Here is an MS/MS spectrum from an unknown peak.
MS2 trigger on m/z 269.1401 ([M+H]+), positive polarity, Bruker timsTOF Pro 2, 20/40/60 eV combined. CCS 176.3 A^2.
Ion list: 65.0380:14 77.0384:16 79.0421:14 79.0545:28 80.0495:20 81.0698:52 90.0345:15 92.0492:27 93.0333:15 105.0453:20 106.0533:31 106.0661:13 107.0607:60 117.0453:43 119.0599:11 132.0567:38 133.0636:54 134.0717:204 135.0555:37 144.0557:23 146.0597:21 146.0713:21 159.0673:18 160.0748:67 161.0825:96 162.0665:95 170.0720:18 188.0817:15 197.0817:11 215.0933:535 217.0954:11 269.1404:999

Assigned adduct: [M+H]+. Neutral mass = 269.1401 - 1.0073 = 268.1328 Da.
10 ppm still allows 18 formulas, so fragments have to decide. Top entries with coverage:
C7H18ClFN8 +0.5 ppm, 54%
C15H16N4O +1.5 ppm, 91%
C12H17FN4O2 -2.7 ppm, 58%
C8H13FN10 +7.3 ppm, 51%
Fragments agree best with C15H16N4O, which has 10 rings plus double bonds and a +1.5 ppm error.
Fragment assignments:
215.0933 C11H11N4O+, loss of C4H6
161.0825 C8H9N4+, loss of C7H8O
160.0748 C10H10NO+, loss of C5H7N3
81.0698 C6H9+, loss of C9H8N4O
Observed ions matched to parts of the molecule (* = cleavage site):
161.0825 *Nc1ccc(-n2cncn2)cc1
81.0698 *C1CC=CCC1
It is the C15H16N4O compound drawn as c1cc(-n2cncn2)ccc1NC(=O)C1CC=CCC1.
